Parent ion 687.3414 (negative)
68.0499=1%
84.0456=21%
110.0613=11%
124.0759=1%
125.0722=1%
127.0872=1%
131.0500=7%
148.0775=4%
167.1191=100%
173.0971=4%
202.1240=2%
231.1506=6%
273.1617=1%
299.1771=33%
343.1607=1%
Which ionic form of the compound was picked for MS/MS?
[2M-H]-
Give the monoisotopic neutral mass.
344.1736
Which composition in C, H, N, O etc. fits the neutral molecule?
C19H24N2O4
Groups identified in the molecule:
carboxylic acid, amide, benzene ring
SMILES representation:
O=C(CCc1ccccc1)N1CCCN(C(=O)C2(C(=O)O)CC2)CC1
Which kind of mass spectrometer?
Bruker timsTOF Pro 2
Energy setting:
60 eV
Collision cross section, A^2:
259.3
